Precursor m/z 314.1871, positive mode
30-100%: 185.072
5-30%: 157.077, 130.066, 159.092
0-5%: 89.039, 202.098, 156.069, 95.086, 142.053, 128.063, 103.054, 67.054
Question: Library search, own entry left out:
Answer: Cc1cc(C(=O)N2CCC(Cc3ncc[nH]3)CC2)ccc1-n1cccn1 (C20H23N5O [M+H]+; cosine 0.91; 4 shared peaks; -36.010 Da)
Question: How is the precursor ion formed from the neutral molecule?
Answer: [M+H]+
Question: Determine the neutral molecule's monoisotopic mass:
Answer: 313.1790
Question: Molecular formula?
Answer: C18H23N3O2
Question: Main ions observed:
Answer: 202.098 C11H12N3O+; 185.072 C11H9N2O+; 159.092 C10H11N2+; 157.077 C10H9N2+; 156.069 C10H8N2+; 130.066 C9H8N+; 95.086 C7H11+; 89.039 C7H5+
Question: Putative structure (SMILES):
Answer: Cc1cc(C(=O)NCC2(C)CCCCO2)ccc1-n1cccn1
Question: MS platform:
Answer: Bruker timsTOF Pro 2
Question: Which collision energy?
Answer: 40 eV
Question: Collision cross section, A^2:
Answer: 180.9
